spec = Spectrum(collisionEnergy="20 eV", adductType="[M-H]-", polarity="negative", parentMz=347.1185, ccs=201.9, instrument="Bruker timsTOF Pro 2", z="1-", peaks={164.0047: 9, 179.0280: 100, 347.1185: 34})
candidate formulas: C16H20N4O3S (+0.5 ppm), C12H23ClF2N2O5 (-1.7 ppm), C14H27Cl2FO4 (-3.6 ppm), C10H23Cl2FN6O2 (+4.1 ppm); 86 CHNOPSFCl formulas within 10 ppm
formula: C16H20N4O3S
smiles: COc1ccc2nc(NC(=O)NC3CCN(C(C)=O)CC3)sc2c1
